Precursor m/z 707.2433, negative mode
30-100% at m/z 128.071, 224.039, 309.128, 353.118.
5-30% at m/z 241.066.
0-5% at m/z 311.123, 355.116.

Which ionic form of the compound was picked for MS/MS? [2M-H]-
Monoisotopic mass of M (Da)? 354.1249
Neutral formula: C16H22N2O5S
What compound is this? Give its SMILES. CNS(=O)(=O)c1ccc(CCC(=O)N2CCCC(C(=O)O)C2)cc1
MS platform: Bruker timsTOF Pro 2
Energy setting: 60 eV
Collision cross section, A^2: 245.1
